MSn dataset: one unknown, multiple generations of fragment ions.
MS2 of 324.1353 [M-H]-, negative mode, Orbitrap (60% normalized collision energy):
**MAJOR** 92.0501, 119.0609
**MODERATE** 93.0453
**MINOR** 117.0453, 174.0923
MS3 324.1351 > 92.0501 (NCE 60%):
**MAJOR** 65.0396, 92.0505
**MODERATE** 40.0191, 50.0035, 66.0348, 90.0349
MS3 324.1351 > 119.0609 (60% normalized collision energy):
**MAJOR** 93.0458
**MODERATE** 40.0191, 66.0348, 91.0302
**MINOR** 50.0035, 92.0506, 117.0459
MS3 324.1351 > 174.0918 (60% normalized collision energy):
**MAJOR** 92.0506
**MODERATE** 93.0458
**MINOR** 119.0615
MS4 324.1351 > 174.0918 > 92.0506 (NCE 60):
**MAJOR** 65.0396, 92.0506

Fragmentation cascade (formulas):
C18H18N3O3- -(C12H12N2O3)-> C6H6N-
C18H18N3O3- -(C11H11NO3)-> C7H7N2-
C18H18N3O3- -(C7H6N2O2)-> C11H12NO- -(C5H6O)-> C6H6N-
{"formula": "C18H19N3O3", "smiles": "O=C(O)c1cccc(N2CCCC(C(=O)Nc3ccccc3)C2)n1"}
